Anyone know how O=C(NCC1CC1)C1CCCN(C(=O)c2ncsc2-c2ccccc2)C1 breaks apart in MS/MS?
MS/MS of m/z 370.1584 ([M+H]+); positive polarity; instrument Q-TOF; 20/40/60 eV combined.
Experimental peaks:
89.0391:5
116.0502:3
133.0116:21
160.0225:7 <C9H6NS+>
161.0063:3
165.1395:6 <C10H17N2+>
188.0177:100 <C10H6NOS+>
206.0277:3 <C10H8NO2S+>
299.0861:8 <C16H15N2O2S+>
370.1587:50 <C20H24N3O2S+>
Ion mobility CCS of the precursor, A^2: 191.5
